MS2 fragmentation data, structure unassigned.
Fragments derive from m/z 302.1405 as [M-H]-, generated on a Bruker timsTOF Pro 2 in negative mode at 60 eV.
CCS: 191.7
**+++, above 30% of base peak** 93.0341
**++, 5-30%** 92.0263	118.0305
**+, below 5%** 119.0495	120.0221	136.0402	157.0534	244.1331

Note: [M-H]- assumed; M = 302.1405 + 1.0073 = 303.1478 Da.
23 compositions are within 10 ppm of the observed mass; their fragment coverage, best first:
C17H21NO4 +2.4 ppm, 100%
C11H22N5O3P +5.8 ppm, 100%
C15H18FN5O -5.8 ppm, 100%
Parsimony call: C17H21NO4 (+2.4 ppm, RDBE 8) beats C11H22N5O3P, which covers the fragments equally but needs more heteroatom kinds.
Going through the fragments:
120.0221 C7H4O2-, loss of C10H16NO2
118.0305 C7H4NO-, loss of C10H16O3
93.0341 C6H5O-, loss of C11H15NO3
92.0263 C6H4O-, loss of C11H16NO3
The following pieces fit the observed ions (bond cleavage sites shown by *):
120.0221 *Oc1ccc(C(*)=O)cc1
118.0305 *NC(=O)c1ccc(*)cc1
93.0341 *Oc1ccc(*)cc1
92.0263 *Oc1ccc(*)cc1
Match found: C17H21NO4 / C(=O)(NC1CCC=CCCC1)c1ccc(OCC(=O)O)cc1
